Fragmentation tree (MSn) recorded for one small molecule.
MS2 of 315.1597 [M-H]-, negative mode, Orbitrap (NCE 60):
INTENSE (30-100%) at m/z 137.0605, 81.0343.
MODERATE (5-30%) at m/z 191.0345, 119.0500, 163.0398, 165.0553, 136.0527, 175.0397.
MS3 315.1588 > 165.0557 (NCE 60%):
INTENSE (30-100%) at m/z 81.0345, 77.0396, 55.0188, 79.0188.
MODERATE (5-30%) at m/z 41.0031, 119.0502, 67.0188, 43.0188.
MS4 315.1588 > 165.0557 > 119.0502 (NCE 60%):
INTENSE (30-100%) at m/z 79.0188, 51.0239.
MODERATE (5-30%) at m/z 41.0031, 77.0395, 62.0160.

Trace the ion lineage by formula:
C19H23O4- -(C10H14O)-> C9H9O3- -(CH2O2)-> C8H7O-
- Anyone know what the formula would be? C19H24O4
- Natural-product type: Polyketides; Aromatic polyketides
- Compound: 6-[(3E,5E,7S)-5,7-dimethyl-2-oxonona-3,5-dienyl]-2,4-dihydroxy-3-methylbenzaldehyde
- Candidate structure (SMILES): CCC(C)C=C(C)C=CC(=O)Cc1cc(O)c(C)c(O)c1C=O
- Reported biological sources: Penicillium sclerotiorum, Aspergillus nidulans
